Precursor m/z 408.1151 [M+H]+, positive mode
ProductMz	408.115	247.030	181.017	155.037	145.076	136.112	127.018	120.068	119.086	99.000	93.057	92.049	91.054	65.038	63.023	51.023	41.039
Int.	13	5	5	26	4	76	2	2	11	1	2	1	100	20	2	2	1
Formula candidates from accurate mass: C19H22ClN3O3S (+1.9 ppm), C14H23Cl2N7OS (+4.0 ppm), C15H20F3N5OS2 (+4.1 ppm), C28H13N3O (+4.8 ppm); 91 CHNOPSFCl formulas within 5 ppm. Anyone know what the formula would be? C19H22ClN3O3S. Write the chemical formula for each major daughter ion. 247.030 C9H12ClN2O2S+; 181.017 C8H6ClN2O+; 155.037 C7H8ClN2+; 145.076 C9H9N2+; 136.112 C9H14N+; 119.086 C9H11+; 91.054 C7H7+. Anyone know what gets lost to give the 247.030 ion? C10H11NO. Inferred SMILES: O=C(NCCCc1ccccc1)Nc1ccc(Cl)c(N2CCCS2(=O)=O)c1. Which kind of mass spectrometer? Orbitrap ID-X, MSn scans merged into one pseudo-MS2. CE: merged NCE 20/30/40/60.
